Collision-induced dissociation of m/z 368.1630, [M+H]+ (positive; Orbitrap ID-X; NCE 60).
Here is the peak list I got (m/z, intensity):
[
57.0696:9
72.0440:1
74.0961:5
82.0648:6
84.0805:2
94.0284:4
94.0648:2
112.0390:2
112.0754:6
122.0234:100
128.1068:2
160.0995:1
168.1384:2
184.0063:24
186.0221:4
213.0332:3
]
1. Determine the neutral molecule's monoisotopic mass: 367.1566
2. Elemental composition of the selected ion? C17H26N3O4S+
3. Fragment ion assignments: 184.0063 C7H6NO3S+; 112.0754 C6H10NO+; 82.0648 C5H8N+; 74.0961 C4H12N+; 57.0696 C4H9+
4. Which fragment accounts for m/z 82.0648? C5H8N+
5. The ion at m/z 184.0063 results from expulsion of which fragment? C10H20N2O
6. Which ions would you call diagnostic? 84.0805 = tetrahydropyridinium (piperidine type), 57.0696 = butyl cation
7. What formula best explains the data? C17H25N3O4S
8. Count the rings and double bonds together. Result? 7
9. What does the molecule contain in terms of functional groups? amide, sulfone, pyridine, piperidine
10. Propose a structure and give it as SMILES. CC(C)CNC(=O)C1CCN(C(=O)c2ccc(S(C)(=O)=O)nc2)CC1
